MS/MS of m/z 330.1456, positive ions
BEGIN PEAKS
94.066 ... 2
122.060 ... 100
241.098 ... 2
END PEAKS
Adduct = [M+H]+
Formula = C17H19N3O4
Fragments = 122.060 C7H8NO+
Rdbe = 10
Smiles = Cc1ccc(C(=O)Nc2ccc(C(=O)NCCC(=O)O)cc2)n1C
Instrument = Bruker timsTOF Pro 2
Collision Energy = 40 eV
Ccs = 188.3
